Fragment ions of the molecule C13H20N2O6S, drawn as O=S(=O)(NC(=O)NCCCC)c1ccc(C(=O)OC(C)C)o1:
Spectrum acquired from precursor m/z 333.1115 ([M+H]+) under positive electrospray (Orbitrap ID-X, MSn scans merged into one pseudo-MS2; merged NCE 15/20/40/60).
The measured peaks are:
53.002 ... 2 "C3HO+"; 55.018 ... 10 "C3H3O+"; 57.070 ... 11 "C4H9+"; 63.985 ... 5 "H2NOS+"; 68.997 ... 3 "C3HO2+"; 71.013 ... 23 "C3H3O2+"; 74.096 ... 7 "C4H12N+"; 99.008 ... 61; 99.091 ... 8 "C5H11N2+"; 111.007 ... 5 "C5H3O3+"; 173.986 ... 9 "C5H4NO4S+"; 174.970 ... 100 "C5H3O5S+"; 191.996 ... 72 "C5H6NO5S+"; 210.007 ... 23; 291.064 ... 84 "C10H15N2O6S+"; 291.103 ... 2
